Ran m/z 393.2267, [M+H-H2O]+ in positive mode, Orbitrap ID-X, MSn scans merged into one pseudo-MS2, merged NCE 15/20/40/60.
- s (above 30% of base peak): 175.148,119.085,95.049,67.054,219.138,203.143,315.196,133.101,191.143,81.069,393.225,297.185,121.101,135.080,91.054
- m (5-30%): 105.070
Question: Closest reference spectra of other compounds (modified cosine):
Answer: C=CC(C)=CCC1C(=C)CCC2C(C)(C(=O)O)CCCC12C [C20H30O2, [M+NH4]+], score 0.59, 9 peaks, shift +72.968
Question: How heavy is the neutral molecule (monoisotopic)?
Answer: 410.2305
Question: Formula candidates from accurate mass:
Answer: C22H34O7 (-1.1 ppm), C17H31N8O2P (-1.9 ppm), C21H37F3S2 (+2.7 ppm), C11H30F4N10S (-2.9 ppm), C17H36FN4O2PS (+4.7 ppm); 37 CHNOPSFCl formulas within 5 ppm
Question: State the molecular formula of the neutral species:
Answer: C22H34O7
Question: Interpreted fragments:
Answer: 219.138 C14H19O2+, 203.143 C14H19O+, 119.085 C9H11+, 95.049 C6H7O+, 67.054 C5H7+
Question: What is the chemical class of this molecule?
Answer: Lipids and lipid-like molecules > Prenol lipids
Question: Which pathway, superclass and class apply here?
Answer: Terpenoids; Diterpenoids
Question: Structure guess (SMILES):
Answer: C=CC1(C)CC(=O)C2(O)C(C)(O1)C(O)C(OC(C)=O)C1C(C)(C)CCC(O)C12C
Question: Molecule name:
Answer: Isoforskolin
